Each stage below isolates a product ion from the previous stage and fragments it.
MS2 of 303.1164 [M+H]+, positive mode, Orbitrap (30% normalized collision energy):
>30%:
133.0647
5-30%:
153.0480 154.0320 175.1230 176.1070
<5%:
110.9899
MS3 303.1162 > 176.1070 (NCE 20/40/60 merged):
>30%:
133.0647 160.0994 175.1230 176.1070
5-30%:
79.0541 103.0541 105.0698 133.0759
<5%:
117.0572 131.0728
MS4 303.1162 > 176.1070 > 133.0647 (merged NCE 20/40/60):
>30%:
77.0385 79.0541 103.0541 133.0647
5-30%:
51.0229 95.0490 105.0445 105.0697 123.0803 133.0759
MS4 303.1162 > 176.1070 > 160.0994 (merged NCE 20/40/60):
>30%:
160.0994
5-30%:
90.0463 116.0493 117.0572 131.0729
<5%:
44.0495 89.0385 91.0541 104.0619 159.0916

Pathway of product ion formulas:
C16H19N2O2S+ -(C5H5NOS)-> C11H14NO+ -(C2H5N)-> C9H9O+
formula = C16H18N2O2S
name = N-(2-{[(4-ethylphenyl)carbonyl]amino}ethyl)thiophene-2-carboxamide
smiles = CCc1ccc(C(=O)NCCNC(=O)c2cccs2)cc1
